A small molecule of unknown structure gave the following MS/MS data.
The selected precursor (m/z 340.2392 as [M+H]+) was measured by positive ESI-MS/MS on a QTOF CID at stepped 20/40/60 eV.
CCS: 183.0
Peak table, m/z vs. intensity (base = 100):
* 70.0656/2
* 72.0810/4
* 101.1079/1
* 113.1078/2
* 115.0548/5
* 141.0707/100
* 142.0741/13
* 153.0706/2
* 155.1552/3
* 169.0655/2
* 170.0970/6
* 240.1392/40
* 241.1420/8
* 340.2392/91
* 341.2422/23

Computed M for [M+H]+: 340.2392 - 1.0073 = 339.2319
Tolerance 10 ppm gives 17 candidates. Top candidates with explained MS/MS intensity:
C13H31ClFN7 +1.7 ppm, 25%
C21H29N3O +2.5 ppm, 79%
C11H27F2N9O +3.7 ppm, 29%
C16H29F4N3 +6.4 ppm, 25%
Fragment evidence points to C21H29N3O; deviation +2.5 ppm, 9 rings plus double bonds.
Main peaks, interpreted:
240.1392 C16H18NO+, loss of C5H12N2
170.0970 C12H12N+, loss of C9H18N2O
141.0707 C11H9+, loss of C10H21N3O
72.0810 C4H10N+, loss of C17H20N2O
Annotation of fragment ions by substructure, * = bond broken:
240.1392 *CC(C)CNC(=O)Cc1ccc2ccccc2c1
141.0707 *Cc1ccc2ccccc2c1
Our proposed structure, CC(CNC(=O)Cc1ccc2ccccc2c1)CN1CCN(C)CC1, matches the formula C21H29N3O.
